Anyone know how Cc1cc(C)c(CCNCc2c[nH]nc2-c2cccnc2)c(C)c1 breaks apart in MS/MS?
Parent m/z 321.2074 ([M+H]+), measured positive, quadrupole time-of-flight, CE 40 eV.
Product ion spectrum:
160.0875  100 C9H10N3+, 158.0718  59 C9H8N3+, 147.1173  57 C11H15+, 132.0812  21, 130.0659  29, 118.0554  13, 117.0576  54
